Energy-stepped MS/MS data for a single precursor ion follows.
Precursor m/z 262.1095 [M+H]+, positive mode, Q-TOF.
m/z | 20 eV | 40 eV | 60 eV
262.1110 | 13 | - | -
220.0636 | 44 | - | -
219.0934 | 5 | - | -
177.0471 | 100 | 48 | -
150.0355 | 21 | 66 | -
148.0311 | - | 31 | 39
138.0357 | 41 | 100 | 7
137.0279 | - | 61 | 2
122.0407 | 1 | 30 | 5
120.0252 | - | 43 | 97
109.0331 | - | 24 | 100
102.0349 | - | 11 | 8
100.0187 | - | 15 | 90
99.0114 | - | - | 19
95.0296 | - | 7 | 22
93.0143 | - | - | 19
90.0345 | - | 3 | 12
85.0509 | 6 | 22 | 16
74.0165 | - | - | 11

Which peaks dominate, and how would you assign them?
220.0636 C9H7FN5O+, 150.0355 C8H5FNO+, 138.0357 C7H5FNO+, 122.0407 C7H5FN+, 120.0252 C7H3FN+, 109.0331 C6H4FN+, 100.0187 C7H2N+, 95.0296 C6H4F+
Formula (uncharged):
C12H12FN5O
Assigned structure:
O(Cc1nnnn1CCC)c1ccc(C#N)c(F)c1
